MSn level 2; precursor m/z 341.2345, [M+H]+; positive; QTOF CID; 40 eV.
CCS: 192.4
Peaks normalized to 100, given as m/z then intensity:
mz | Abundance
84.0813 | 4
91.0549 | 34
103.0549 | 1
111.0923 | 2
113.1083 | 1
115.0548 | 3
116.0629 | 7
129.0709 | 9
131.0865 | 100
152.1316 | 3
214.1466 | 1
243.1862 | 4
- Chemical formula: C20H28N4O
- Candidate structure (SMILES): CCc1noc(C(C)N2CCN(CC(C)=Cc3ccccc3)CC2)n1
